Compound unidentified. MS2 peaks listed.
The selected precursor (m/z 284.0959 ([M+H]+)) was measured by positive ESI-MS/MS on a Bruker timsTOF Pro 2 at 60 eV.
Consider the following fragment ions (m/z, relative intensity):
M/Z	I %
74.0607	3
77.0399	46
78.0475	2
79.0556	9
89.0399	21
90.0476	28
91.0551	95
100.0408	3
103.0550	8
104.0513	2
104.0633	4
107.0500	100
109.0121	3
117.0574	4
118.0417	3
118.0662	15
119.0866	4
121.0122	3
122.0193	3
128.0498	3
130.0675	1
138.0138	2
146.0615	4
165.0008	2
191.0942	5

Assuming [M+H]+, subtracting the adduct gives 284.0959 - 1.0073 = 283.0886 Da for the neutral.
10 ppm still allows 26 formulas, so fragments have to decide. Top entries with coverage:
C11H11F2N5O2 +1.9 ppm, 100%
C14H13N5S -1.9 ppm, 97%
C13H17NO4S +2.8 ppm, 99%
C11H14FN5OS -6.0 ppm, 99%
C13H18ClN3S -8.4 ppm, 97%
Candidates C13H17NO4S and C11H11F2N5O2 explain the spectrum equally; C13H17NO4S is correct (+2.8 ppm, RDBE 6).
Diagnostic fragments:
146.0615 C9H8NO+, loss of C4H10O3S
118.0662 C8H8N+, loss of C5H10O4S
117.0574 C8H7N+, loss of C5H11O4S
103.0550 C8H7+, loss of C5H11NO4S
91.0551 C7H7+, loss of C6H11NO4S; benzyl/tropylium
90.0476 C7H6+, loss of C6H12NO4S
89.0399 C7H5+, loss of C6H13NO4S
79.0556 C6H7+, loss of C7H11NO4S
77.0399 C6H5+, loss of C7H13NO4S; phenyl
What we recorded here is 2-[4-(ethanesulfonyl)phenyl]-1-(3-hydroxyazetidin-1-yl)ethan-1-one, with formula C13H17NO4S and SMILES CCS(=O)(=O)c1ccc(CC(=O)N2CC(O)C2)cc1.
